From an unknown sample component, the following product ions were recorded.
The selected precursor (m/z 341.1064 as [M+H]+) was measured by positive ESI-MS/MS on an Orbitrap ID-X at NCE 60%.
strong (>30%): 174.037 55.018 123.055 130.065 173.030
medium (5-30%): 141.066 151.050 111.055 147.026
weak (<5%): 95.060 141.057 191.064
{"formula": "C17H16N4O2S", "groups": "amide; pyridine; thiophene; pyrimidine", "smiles": "Cc1cc(=O)n(CC(=O)NCc2cccnc2-c2cccs2)cn1"}
